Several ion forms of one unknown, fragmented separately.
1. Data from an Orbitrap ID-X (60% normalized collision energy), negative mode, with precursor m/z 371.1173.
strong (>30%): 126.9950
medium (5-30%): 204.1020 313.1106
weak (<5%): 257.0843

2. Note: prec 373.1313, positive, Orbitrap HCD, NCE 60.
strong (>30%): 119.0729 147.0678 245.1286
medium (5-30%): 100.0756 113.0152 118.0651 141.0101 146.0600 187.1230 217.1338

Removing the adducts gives 372.1246 from 371.1173 as [M-H]-, 372.1240 from 373.1313 as [M+H]+.
What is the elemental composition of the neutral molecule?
C20H21ClN2O3
Determine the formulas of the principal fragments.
from the [M+H]+ precursor, 245.1286 C14H17N2O2+, 187.1230 C12H15N2+, 146.0600 C9H8NO+, 119.0729 C8H9N+, 100.0756 C5H10NO+
Translate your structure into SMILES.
Cc1ccc(NC(=O)COc2ccc(Cl)cc2)cc1N1CCCCC1=O
